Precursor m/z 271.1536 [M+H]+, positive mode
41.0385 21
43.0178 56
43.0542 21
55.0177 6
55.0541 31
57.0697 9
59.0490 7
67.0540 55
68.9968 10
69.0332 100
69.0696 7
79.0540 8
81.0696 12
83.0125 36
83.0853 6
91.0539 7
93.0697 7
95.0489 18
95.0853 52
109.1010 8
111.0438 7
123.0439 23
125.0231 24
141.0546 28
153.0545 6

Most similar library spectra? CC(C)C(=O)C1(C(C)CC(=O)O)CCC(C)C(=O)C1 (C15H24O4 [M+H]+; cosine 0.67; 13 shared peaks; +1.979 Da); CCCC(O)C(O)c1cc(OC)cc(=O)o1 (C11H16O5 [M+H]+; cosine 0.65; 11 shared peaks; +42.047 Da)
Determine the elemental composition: C14H22O5
Annotated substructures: alcohol
Which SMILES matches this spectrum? Cc1c(O)cc(CC(O)C(C)C(O)C(C)C)oc1=O
MS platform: Orbitrap ID-X
Which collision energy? 60% (normalized)
